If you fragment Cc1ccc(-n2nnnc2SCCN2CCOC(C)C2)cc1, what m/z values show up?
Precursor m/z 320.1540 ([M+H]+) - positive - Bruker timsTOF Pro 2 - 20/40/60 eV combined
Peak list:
BIG PEAKS, above 30% of base peak	114.092 [C6H12NO+], 160.080 [C7H14NOS+]
MID-SIZE PEAKS, 5-30%	84.081 [C5H10N+], 100.076 [C5H10NO+], 128.107 [C7H14NO+], 320.154 [C15H22N5OS+]
SMALL PEAKS, below 5%	70.065 [C4H8N+], 72.081 [C4H10N+], 96.081 [C6H10N+], 99.068, 162.076, 251.083
